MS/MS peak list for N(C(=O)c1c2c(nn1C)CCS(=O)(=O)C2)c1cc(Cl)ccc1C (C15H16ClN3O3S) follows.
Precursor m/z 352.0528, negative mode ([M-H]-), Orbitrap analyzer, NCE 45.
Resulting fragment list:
(63.9620, 39)|(64.9698, 14)|(117.9963, 100)|(185.0383, 14)
